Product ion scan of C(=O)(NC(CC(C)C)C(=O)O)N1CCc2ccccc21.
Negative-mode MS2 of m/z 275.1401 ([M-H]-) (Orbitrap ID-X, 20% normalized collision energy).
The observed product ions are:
Peak m/z|height|Annotation
156.0653|100|
41.9980|9|CNO-
113.0599|7|
82.0655|2|
